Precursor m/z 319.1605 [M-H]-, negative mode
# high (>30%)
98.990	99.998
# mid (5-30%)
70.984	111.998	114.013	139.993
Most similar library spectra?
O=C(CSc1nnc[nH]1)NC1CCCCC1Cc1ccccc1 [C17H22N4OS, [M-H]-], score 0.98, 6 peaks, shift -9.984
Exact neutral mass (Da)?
320.1671
What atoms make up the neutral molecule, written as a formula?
C16H24N4OS
For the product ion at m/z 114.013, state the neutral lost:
C13H19NO
Molecular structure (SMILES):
CC(NC(=O)CSc1nnc[nH]1)C12CC3CC(CC(C3)C1)C2
Record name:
N-[1-(adamantan-1-yl)ethyl]-2-(4H-1,2,4-triazol-3-ylsulfanyl)acetamide
MS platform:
Bruker timsTOF Pro 2
CE:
60 eV
CCS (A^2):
174.6
